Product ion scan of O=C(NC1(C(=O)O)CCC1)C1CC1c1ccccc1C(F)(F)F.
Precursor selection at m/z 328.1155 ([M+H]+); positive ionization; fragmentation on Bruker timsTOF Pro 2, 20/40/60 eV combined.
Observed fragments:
MZ 115.055 INT 101, MZ 116.064 INT 97, MZ 127.055 INT 48, MZ 144.058 INT 369, MZ 145.046 INT 221, MZ 159.043 INT 38 (C8H6F3+), MZ 164.045 INT 148, MZ 165.052 INT 275, MZ 173.042 INT 79, MZ 185.058 INT 67 (C10H8F3+), MZ 193.047 INT 844, MZ 195.043 INT 271 (C11H6F3+), MZ 213.053 INT 1000 (C13H9O3+), MZ 223.048 INT 48, MZ 282.111 INT 326 (C15H15F3NO+), MZ 328.116 INT 38 (C16H17F3NO3+)
